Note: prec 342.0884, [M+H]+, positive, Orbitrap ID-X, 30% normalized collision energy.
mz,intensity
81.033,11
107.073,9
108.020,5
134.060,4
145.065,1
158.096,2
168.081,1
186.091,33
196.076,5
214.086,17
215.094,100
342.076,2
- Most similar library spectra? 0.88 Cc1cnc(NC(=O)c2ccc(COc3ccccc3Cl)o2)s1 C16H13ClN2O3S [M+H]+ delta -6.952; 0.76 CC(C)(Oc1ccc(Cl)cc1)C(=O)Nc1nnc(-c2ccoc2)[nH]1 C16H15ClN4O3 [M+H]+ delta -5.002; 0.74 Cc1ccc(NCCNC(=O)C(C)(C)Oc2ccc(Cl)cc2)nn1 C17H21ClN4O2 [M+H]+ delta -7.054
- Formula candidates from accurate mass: C15H14F3N3OS (+0.5 ppm), C14H16ClF4NO2 (+1.6 ppm), C19H16ClNO3 (-2.2 ppm), C20H11N3O3 (+3.2 ppm), C11H16N7O2PS (-3.7 ppm); 48 CHNOPSFCl formulas within 5 ppm
- Which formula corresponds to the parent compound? C19H16ClNO3
- Which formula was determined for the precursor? C19H17ClNO3+
- What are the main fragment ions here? 215.094 C13H13NO2+; 214.086 C13H12NO2+; 186.091 C12H12NO+
- Report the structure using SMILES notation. CN(C(=O)c1ccc(COc2ccccc2Cl)o1)c1ccccc1
